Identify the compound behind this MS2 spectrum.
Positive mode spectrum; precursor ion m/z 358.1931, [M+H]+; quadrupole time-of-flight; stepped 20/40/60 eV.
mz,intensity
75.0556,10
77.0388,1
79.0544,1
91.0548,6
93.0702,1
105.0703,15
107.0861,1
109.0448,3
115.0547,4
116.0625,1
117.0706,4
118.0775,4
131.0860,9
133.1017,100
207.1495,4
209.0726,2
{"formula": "C20H24FN3O2", "smiles": "Cc1ccc(C)c(C(C)NC(=O)CNC(=O)NCc2ccc(F)cc2)c1", "name": "N-[1-(2,5-dimethylphenyl)ethyl]-2-({[(4-fluorophenyl)methyl]carbamoyl}amino)acetamide"}
